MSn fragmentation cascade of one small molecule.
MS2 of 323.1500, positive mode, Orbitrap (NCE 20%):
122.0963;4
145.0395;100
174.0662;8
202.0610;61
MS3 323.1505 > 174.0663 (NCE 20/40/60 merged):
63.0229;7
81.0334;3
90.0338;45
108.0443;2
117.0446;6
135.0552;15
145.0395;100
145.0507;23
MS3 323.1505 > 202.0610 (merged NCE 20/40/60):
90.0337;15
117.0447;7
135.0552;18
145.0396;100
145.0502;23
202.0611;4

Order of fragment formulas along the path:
C18H19N4O2+ -(C9H11NO)-> C9H8N3O+
C18H19N4O2+ -(C8H11N)-> C10H8N3O2+
{"adduct": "[M+H]+", "formula": "C18H18N4O2", "smiles": "Cc1cccc(C)c1NC(=O)CNC(=O)c1ccc2[nH]ncc2c1"}
